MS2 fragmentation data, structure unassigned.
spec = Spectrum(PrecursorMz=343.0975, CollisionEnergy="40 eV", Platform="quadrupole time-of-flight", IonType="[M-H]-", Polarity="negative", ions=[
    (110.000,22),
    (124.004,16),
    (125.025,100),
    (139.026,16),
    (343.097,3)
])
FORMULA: C14H20N2O6S
SMILES: COC(=O)c1ccc(S(=O)(=O)NC(C)C(=O)N2CCCCC2)o1
